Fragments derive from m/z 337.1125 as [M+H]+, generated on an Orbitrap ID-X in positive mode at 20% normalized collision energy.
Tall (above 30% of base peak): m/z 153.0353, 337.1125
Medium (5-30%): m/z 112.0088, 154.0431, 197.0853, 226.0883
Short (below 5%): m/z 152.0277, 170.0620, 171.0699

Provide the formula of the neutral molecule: C15H17FN4O2S. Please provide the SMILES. Cc1nnc(N2CC(NC(=O)C(C)Oc3ccccc3F)C2)s1.
